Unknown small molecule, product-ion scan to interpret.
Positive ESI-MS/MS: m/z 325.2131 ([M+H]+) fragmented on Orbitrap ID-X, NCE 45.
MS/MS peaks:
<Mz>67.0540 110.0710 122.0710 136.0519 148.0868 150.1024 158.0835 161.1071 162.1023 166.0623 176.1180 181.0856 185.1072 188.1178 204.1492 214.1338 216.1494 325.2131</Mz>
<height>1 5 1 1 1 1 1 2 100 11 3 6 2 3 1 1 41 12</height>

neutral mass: 324.2062
formula: C18H24N6
groups: aniline nitrogen, piperidine, pyrimidine
smiles: c1(N2CCC(Nc3cc(C)ncn3)CC2)ncnc2c1CCCC2
